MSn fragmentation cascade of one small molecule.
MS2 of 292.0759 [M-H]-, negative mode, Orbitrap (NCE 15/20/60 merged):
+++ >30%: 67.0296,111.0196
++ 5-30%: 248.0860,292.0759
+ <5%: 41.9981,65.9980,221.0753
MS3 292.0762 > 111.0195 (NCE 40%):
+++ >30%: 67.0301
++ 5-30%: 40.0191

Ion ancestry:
C13H14N3O3S- -(C9H11NOS)-> C4H3N2O2-
FORMULA: C13H15N3O3S
SMILES: CCc1ccc(C(=O)NCCn2cnc(C(=O)O)c2)s1
